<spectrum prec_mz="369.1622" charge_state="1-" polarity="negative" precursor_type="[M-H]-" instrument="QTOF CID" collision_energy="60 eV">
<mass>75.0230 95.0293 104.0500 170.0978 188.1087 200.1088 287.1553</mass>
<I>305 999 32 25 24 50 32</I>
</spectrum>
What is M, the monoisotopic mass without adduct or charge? 370.1693. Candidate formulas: C21H23FN2O3 (+0.6 ppm), C13H30N4O4S2 (-3.7 ppm), C17H29ClF2O4 (-7.5 ppm); 73 CHNOPSFCl formulas within 10 ppm. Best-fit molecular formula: C21H23FN2O3. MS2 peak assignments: 287.1553 C20H19N2-; 104.0500 C7H6N-; 95.0293 C6H4F-; 75.0230 C6H3-. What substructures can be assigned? carboxylic acid, amide, tertiary amine, benzene ring, piperidine, aryl fluoride. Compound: (2S)-2-({1-[(3-fluorophenyl)methyl]piperidin-3-yl}formamido)-2-phenylacetic acid. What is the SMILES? O=C(NC(C(=O)O)c1ccccc1)C1CCCN(Cc2cccc(F)c2)C1.
